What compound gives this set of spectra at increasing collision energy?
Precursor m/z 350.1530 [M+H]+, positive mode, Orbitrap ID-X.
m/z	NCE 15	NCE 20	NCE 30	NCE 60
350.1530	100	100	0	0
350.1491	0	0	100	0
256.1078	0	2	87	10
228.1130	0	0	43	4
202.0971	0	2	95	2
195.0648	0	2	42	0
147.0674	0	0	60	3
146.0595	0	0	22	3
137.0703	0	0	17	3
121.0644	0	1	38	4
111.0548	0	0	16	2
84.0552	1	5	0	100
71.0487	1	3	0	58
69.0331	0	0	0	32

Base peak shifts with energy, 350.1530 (C17H24N3O3S+) first, then 84.0552 (C3H6N3+) at the top of the ramp.
fragments: 137.0703 C7H9N2O+; 111.0548 C5H7N2O+; 84.0552 C3H6N3+; 71.0487 C4H7O+; 69.0331 C4H5O+
formula: C17H23N3O3S
smiles: CC(C)(C)c1ccc(S(=O)(=O)Nc2cnn(C3CCOC3)c2)cc1
